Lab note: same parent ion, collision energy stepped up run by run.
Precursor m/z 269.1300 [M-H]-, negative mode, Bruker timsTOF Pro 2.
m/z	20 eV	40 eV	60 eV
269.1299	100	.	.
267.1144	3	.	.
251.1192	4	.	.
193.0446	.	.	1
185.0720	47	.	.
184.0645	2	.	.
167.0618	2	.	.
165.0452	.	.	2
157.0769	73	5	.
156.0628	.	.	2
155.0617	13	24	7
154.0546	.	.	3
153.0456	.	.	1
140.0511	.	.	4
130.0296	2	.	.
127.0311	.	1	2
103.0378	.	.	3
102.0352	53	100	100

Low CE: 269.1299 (C16H17N2O2-) most intense. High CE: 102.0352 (C7H4N-) most intense.
Formula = C16H18N2O2
Smiles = N#Cc1cccc(C2(NC(=O)C(O)C3CCC3)CC2)c1
